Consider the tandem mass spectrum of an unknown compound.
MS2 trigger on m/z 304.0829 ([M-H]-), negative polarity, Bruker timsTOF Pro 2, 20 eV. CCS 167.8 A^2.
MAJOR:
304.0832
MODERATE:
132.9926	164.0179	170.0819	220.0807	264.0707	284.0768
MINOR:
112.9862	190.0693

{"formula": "C13H17F2NO3S", "smiles": "O=C(NCCC1(O)CCCOC1)c1ccsc1C(F)F"}
